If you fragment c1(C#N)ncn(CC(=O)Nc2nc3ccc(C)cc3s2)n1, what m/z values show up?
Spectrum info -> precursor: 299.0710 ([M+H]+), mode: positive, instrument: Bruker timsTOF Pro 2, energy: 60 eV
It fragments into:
77.038	14	C6H5+
79.054	19
91.054	15
104.050	12
121.011	12
123.026	35
136.022	13	C7H6NS+
138.037	12
148.022	30	C8H6NS+
149.029	25	C8H7NS+
150.024	23	C7H6N2S+
150.038	100	C8H8NS+
163.033	16	C8H7N2S+
164.016	20
165.049	30	C8H9N2S+
177.049	21	C9H9N2S+
Collision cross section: 171.8
